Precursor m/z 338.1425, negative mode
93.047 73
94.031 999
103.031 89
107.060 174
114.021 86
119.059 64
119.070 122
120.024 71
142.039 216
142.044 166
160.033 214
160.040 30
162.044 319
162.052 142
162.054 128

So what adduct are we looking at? [M-H]-
Neutral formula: C18H18FN5O
Best-matching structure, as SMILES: Fc1cccc2c(NCc3cccnc3N3CCOCC3)ncnc12
Instrument: Bruker timsTOF Pro 2
Collision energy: 60 eV
Collision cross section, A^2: 181.8
